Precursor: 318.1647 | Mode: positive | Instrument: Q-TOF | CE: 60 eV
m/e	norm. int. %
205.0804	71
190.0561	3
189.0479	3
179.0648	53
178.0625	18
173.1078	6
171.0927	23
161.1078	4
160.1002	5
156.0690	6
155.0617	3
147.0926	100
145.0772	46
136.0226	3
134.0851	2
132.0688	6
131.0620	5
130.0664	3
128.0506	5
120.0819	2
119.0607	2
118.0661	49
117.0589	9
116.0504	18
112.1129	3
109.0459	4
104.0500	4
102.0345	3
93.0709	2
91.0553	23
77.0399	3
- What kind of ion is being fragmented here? [M+H]+
- Neutral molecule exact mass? 317.1562
- What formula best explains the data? C17H23N3OS
- Assign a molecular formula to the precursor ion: C17H24N3OS+
- Identify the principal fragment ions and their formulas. 205.0804 C11H13N2S+; 179.0648 C9H11N2S+; 147.0926 C9H11N2+; 145.0772 C9H9N2+; 118.0661 C8H8N+
- Which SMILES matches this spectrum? Cc1nc(SC(C)C(=O)NC2CCCC2)c(C#N)c(C)c1C
